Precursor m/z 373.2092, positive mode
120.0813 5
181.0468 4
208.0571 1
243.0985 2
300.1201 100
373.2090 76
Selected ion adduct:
[M+H]+
Mass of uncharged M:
372.2013
Which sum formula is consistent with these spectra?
C22H26F2N2O
Write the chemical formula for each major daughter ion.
300.1201 C18H16F2NO+, 181.0468 C10H7F2O+, 120.0813 C8H10N+
What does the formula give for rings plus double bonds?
10
Molecular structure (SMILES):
CC(C)N(C)Cc1ccc(CNC(=O)C2CC2c2ccc(F)cc2F)cc1
Instrument:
Bruker timsTOF Pro 2
Collision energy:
20 eV
Collision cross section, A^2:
197.4
